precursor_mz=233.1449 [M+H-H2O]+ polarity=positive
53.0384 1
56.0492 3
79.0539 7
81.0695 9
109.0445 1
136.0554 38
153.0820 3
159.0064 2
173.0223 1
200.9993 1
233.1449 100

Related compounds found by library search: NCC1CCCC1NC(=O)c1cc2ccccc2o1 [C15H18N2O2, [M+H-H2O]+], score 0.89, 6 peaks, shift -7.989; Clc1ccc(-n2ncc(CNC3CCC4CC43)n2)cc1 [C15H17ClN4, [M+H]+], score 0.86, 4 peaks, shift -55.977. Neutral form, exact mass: 250.1481. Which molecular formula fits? C14H19FN2O. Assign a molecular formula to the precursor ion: C14H18FN2+. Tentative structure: Cc1cc(F)cc(C(=O)NC2CCCC2CN)c1. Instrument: Orbitrap ID-X. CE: NCE 20/60 merged.
